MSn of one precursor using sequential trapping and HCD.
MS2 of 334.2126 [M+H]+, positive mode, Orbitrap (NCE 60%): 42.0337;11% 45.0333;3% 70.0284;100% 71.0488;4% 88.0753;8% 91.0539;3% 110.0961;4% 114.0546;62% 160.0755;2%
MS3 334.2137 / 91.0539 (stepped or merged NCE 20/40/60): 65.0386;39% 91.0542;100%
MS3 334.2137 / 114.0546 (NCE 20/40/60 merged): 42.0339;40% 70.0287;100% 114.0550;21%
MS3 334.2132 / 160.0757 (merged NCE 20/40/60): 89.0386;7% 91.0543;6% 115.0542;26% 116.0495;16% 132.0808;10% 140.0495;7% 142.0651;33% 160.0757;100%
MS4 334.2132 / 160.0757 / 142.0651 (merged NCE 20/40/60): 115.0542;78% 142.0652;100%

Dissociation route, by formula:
C18H28N3O3+, minus C11H21N3O3 gives C7H7+
C18H28N3O3+, minus C13H20N2O gives C5H8NO2+
C18H28N3O3+, minus C8H18N2O2 gives C10H10NO+, minus H2O gives C10H8N+
What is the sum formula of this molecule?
C18H27N3O3
Compound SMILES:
Cc1cccc(C(CNC(=O)N2CCOCC2)N2CCOCC2)c1
